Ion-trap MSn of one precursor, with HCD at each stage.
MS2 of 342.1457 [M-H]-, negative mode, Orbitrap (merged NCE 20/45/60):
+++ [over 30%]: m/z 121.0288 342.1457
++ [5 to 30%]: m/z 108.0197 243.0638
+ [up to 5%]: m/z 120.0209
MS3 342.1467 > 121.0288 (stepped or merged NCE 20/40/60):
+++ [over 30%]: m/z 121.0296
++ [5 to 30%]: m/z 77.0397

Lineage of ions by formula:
C18H20N3O4- -(C11H15N3O2)-> C7H5O2-
Candidate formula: C18H21N3O4
Report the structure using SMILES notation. COC(=O)c1ccc(C(=O)Nc2cnn(CC3CCCCO3)c2)cc1
